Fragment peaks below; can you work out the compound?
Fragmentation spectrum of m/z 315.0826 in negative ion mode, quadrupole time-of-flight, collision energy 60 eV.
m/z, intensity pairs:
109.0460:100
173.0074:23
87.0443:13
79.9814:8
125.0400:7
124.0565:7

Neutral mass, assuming [M-H]-: 315.0826 + 1.0073 = 316.0899 Da.
Of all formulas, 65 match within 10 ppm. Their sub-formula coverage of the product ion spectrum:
C12H15F2N4O2P -0.6 ppm, 100%
C13H17FN2O4S +1.8 ppm, 100%
C9H22ClN4O2PS +2.9 ppm, 100%
C16H16N2O3S +5.4 ppm, 100%
Explained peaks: C13H17FN2O4S ties C16H16N2O3S. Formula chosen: C13H17FN2O4S (+1.8 ppm, RDBE 6).
Peak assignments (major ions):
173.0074 C7H6FO2S-, loss of C6H10N2O2
109.0460 C7H6F-, loss of C6H10N2O4S
87.0443 C4H7O2-, loss of C9H9FN2O2S
79.9814 H2NO2S-, loss of C13H14FNO2
All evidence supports C13H17FN2O4S with the connectivity c1c(S(=O)(=O)N2CC(NC(=O)COC)C2)ccc(F)c1C.
